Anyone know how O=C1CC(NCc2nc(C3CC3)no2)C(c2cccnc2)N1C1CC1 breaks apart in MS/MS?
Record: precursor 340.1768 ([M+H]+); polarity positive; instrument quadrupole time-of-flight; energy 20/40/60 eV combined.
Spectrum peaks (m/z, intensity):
ms2 = {230.129: 1000, 340.178: 987, 201.103: 651, 173.095: 516, 118.065: 372, 145.077: 308, 117.058: 269, 159.092: 200, 188.119: 187, 147.092: 157, 131.062: 127, 91.056: 127, 130.066: 109, 132.071: 92, 144.070: 73, 160.089: 71, 92.051: 62, 283.120: 56}
CCS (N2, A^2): 182.7
